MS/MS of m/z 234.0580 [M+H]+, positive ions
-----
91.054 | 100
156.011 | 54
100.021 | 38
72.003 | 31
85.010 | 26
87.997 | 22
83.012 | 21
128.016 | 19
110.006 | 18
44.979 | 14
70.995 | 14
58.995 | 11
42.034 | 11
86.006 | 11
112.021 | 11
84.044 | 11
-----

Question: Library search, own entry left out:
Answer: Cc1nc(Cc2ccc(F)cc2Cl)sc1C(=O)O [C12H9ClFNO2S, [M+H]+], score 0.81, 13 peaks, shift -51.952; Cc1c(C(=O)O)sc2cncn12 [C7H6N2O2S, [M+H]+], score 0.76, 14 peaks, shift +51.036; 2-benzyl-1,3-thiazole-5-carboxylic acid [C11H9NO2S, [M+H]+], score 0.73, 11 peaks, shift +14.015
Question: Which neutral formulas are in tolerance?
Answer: C12H11NO2S (-1.4 ppm), C6H10F3NO5 (-1.6 ppm), C10H5F2N5 (-2.5 ppm), C9H9F2NO4 (+3.3 ppm), C5H14ClFN3O2P (+4.7 ppm); 8 CHNOPSFCl formulas within 5 ppm
Question: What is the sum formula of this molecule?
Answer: C12H11NO2S
Question: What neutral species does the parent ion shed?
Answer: C6H6 (benzene) to 156.011
Question: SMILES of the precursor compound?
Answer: Cc1nc(Cc2ccccc2)sc1C(=O)O
Question: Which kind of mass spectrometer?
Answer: Orbitrap ID-X
Question: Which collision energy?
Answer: NCE 60%
